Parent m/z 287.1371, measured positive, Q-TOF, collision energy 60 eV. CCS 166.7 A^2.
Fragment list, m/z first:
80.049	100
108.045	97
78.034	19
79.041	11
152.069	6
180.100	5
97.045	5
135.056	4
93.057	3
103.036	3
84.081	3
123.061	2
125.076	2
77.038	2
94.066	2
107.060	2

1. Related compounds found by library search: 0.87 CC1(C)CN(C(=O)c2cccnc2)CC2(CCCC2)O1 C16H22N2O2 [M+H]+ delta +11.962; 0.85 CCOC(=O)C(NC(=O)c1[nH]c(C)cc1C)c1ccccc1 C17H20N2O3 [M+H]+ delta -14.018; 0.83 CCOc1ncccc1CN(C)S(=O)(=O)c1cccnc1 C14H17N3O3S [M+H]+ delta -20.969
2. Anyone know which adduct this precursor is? [M+H]+
3. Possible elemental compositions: C16H21ClF2 (-0.6 ppm), C10H23ClN2O5 (+1.0 ppm), C14H17F3N2O (+1.8 ppm), C12H22N4S2 (+4.3 ppm), C10H24FN2O2PS (+6.3 ppm); 29 CHNOPSFCl formulas within 10 ppm
4. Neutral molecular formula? C14H17F3N2O
5. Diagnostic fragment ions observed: 84.081 = tetrahydropyridinium (piperidine type)
6. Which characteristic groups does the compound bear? amide; pyridine; piperidine; trifluoromethyl
7. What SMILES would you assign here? CC1(C)CN(C(=O)c2cccnc2)CCC1C(F)(F)F
